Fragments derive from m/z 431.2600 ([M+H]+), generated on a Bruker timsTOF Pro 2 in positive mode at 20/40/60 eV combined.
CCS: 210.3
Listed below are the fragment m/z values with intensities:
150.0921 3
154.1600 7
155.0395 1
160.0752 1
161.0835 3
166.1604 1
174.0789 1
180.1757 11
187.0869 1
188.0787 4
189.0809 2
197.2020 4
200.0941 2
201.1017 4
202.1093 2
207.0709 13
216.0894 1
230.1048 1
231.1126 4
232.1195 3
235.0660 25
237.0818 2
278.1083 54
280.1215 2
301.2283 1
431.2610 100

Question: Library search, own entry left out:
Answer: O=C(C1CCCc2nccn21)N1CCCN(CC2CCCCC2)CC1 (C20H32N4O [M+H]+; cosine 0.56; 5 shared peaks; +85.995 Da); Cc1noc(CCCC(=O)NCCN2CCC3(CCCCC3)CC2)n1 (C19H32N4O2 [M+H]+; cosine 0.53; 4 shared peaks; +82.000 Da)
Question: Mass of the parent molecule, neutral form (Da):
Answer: 430.2515
Question: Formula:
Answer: C22H34N6OS
Question: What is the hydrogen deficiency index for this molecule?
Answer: 9
Question: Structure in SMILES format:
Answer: C1CCCC2(C1)CCN(CCNC(=O)Cc1c(C)nc3nc(SC)nn3c1C)CC2
